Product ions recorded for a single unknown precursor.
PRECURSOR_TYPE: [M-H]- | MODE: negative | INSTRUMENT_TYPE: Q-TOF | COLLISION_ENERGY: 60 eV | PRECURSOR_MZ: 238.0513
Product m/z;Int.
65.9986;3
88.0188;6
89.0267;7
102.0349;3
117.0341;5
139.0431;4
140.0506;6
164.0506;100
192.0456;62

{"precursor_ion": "C14H8NO3-", "fragments": "192.0456 C13H6NO-, 164.0506 C12H6N-, 102.0349 C7H4N-, 89.0267 C6H3N-, 88.0188 C6H2N-", "formula": "C14H9NO3", "smiles": "O=C(O)c1ccc2noc(-c3ccccc3)c2c1"}
